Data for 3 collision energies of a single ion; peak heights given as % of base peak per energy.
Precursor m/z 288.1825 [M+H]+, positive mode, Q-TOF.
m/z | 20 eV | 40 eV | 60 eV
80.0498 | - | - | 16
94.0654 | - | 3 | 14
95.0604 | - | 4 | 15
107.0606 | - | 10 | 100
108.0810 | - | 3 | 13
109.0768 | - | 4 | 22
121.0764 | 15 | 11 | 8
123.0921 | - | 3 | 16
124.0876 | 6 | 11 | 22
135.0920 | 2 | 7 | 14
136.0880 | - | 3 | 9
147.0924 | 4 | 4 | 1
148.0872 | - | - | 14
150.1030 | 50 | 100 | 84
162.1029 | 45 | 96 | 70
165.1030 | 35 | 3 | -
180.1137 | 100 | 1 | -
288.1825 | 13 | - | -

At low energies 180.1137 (C9H14N3O+) dominates the spectrum; 107.0606 (C6H7N2+) does so at high energies.
fragments	180.1137 C9H14N3O+, 165.1030 C9H13N2O+, 162.1029 C9H12N3+, 150.1030 C8H12N3+, 148.0872 C8H10N3+, 135.0920 C8H11N2+, 124.0876 C6H10N3+, 123.0921 C7H11N2+
formula	C15H21N5O
smiles	Cc1cc(C)nc(NC2CCOC(c3ccnn3C)C2)n1
